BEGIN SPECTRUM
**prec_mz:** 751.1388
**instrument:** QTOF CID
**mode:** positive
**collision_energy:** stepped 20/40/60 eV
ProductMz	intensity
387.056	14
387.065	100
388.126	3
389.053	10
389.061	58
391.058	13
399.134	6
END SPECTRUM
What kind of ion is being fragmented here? [2M+Na]+
What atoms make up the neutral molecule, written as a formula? C18H18Cl2N2O2
rdbe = 10
